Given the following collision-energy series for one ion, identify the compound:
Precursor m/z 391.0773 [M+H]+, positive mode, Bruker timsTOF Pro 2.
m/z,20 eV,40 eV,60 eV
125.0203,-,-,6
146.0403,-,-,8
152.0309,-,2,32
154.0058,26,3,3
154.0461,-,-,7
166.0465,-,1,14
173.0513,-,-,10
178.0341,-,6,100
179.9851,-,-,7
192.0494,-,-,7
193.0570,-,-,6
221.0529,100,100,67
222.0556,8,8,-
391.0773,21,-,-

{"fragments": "178.0341 C9H4F2N2+; 173.0513 C10H6FN2+; 154.0058 C7H5ClNO+", "formula": "C18H13ClF2N4O2", "smiles": "Cc1cc(C(=O)Nc2ccc(C(N)=O)c(Cl)c2)nn1-c1ccc(F)cc1F"}
